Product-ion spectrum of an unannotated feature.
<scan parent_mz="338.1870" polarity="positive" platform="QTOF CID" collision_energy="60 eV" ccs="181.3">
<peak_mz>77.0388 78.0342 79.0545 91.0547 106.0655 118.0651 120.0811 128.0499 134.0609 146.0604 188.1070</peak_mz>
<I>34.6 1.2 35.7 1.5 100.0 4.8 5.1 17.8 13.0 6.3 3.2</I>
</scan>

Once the [M+H]+ adduct is accounted for, M = 338.1870 - 1.0073 = 337.1797 Da.
Q: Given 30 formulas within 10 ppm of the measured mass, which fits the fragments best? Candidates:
C17H24FN3O3 -1.3 ppm, 100%
C20H23N3O2 +2.1 ppm, 100%
C18H28NO3P -2.8 ppm, 100%
C15H24ClN7 +4.6 ppm, 100%
Explained-intensity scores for C20H23N3O2 and C15H24ClN7 are indistinguishable; the molecular formula is C20H23N3O2 (+2.1 ppm, RDBE 11).
Formulas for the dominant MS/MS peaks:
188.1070 C12H14NO+, loss of C8H10N2O
146.0604 C9H8NO+, loss of C11H16N2O
134.0609 C8H8NO+, loss of C12H16N2O
128.0499 C9H6N+, loss of C11H18N2O2
120.0811 C8H10N+, loss of C12H14N2O2
118.0651 C8H8N+, loss of C12H16N2O2
106.0655 C7H8N+, loss of C13H16N2O2
79.0545 C6H7+, loss of C14H17N3O2
77.0388 C6H5+, loss of C14H19N3O2; phenyl
ID: Cc1ccc(C(=O)NCCCC(=O)N2CCc3ccccc32)c(C)n1  FORMULA: C20H23N3O2
